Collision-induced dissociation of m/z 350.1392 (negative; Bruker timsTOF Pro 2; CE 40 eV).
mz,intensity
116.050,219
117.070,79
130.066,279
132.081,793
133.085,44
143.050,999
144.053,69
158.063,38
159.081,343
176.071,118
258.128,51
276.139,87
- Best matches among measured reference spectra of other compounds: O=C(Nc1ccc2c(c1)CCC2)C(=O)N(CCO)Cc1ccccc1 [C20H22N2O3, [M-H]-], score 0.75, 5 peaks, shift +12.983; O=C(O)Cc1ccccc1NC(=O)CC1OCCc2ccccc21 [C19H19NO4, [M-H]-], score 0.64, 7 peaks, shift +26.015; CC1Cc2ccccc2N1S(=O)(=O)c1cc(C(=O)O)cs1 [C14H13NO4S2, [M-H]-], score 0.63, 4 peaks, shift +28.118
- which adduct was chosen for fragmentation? [M-H]-
- What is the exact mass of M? 351.1471
- Which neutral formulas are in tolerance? C21H21NO4 (-1.7 ppm), C13H26Cl2F3N3 (+2.5 ppm), C15H27FNO3PS (+9.0 ppm); 58 CHNOPSFCl formulas within 10 ppm
- Best-fit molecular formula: C21H21NO4
- Peak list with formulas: 159.081 C11H11O-; 143.050 C10H7O-; 132.081 C9H10N-
- Best-matching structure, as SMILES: c1ccccc1C1COCC1C(=O)N1CC(CC(=O)O)c2ccccc21
